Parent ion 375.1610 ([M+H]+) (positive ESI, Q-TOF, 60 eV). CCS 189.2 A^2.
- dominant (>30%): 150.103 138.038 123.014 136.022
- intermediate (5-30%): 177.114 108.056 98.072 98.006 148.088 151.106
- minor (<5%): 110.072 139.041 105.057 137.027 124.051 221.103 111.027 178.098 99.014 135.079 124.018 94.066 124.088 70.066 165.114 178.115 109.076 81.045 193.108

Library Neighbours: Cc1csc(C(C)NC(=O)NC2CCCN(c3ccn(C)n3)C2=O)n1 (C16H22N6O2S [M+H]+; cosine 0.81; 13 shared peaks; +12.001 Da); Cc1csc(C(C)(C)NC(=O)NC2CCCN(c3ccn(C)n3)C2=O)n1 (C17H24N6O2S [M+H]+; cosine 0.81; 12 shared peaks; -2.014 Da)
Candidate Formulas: C16H33Cl2O3P (-1.9 ppm), C17H22N6O2S (+3.3 ppm), C22H24F2OS (+5.7 ppm), C16H26N2O6S (+6.9 ppm), C19H23ClN4O2 (+7.4 ppm); 100 CHNOPSFCl formulas within 10 ppm
Formula: C17H22N6O2S
Precursor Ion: C17H23N6O2S+
Fragments: 177.114 C9H13N4+; 150.103 C8H12N3+; 138.038 C7H8NS+; 136.022 C7H6NS+; 123.014 C6H5NS+; 108.056 C5H6N3+; 98.072 C4H8N3+; 98.006 C4H4NS+
Smiles: Cn1ccc(N2CCCC(NC(=O)NC(c3nccs3)C3CC3)C2=O)n1
